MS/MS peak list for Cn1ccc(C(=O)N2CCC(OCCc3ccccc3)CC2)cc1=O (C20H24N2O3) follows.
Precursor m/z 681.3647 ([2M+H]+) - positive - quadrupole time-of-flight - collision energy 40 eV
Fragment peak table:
136.040 21 C7H6NO2+
177.066 53 C9H9N2O2+
219.114 125 C12H15N2O2+
341.187 999 C20H25N2O3+
CCS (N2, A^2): 266.1
